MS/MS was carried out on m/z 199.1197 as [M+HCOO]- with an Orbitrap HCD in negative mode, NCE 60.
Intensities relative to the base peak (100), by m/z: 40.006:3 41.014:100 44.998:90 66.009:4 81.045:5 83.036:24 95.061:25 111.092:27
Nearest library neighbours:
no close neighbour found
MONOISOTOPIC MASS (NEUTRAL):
154.1218
Candidate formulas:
C7H14N4 (-2.3 ppm)
Best-fit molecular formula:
C7H14N4
Which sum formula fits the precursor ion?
C8H15N4O2-
What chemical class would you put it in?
Organic nitrogen compounds > Organonitrogen compounds > Guanidines
Structural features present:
nitrile; guanidine
Compound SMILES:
CCC(C)(C)N=C(N)NC#N
What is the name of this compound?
Guancydine
